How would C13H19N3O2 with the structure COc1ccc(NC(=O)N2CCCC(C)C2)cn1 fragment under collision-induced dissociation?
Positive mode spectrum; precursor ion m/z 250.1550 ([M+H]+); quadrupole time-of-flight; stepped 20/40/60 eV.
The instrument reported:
mass|relative abundance|Annotation
80.038|6|C4H4N2+
91.030|6|C5H3N2+
100.113|9|C6H14N+
108.032|14|C5H4N2O+
119.024|15|C6H3N2O+
136.027|26|C6H4N2O2+
151.051|100|C7H7N2O2+
250.156|8|C13H20N3O2+
CCS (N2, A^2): 162.5
